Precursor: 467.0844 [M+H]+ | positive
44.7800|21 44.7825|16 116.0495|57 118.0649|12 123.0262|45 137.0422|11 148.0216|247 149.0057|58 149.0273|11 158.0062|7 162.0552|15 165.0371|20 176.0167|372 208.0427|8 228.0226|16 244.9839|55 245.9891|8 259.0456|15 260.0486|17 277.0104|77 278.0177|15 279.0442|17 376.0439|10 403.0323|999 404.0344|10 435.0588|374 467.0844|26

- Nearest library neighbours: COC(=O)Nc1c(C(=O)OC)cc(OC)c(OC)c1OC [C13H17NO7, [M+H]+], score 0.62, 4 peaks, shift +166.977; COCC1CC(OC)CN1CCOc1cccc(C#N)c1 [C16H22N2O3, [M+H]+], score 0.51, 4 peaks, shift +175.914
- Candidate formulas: C22H18N4O4S2 (+0.4 ppm), C14H20ClN6O8P (+0.5 ppm), C14H19F5N4O4S2 (+0.7 ppm), C27H12F2N2O4 (+1.3 ppm), C23H16F5O3P (+3.0 ppm); 228 CHNOPSFCl formulas within 5 ppm
- What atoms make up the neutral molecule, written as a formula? C22H18N4O4S2
- Formula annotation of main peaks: 435.0588 C21H15N4O3S2+; 403.0323 C20H11N4O2S2+
- SMILES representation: COC(=O)Nc1sc(-c2nc(-c3ccccc3)c(NC(=O)OC)s2)nc1-c1ccccc1
- Instrument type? Orbitrap ID-X
- Energy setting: NCE 45%
